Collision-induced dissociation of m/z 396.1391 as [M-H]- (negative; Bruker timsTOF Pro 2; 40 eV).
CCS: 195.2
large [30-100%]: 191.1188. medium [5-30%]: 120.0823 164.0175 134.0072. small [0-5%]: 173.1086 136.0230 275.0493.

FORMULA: C21H23N3O3S
RDBE: 12
GROUPS: amide, lactam, thioether, benzene ring
SMILES: Cc1ccc(C)c(NC(=O)CN(C)C(=O)CN2C(=O)CSc3ccccc32)c1
